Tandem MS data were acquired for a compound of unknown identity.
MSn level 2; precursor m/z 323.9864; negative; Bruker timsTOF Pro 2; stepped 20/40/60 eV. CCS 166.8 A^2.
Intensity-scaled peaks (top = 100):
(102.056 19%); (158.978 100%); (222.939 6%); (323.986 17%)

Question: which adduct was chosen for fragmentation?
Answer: [M-H]-
Question: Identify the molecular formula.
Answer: C11H13Cl2NO4S
Question: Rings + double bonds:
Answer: 5
Question: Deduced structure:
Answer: CC(C(=O)O)N(C)S(=O)(=O)Cc1c(Cl)cccc1Cl
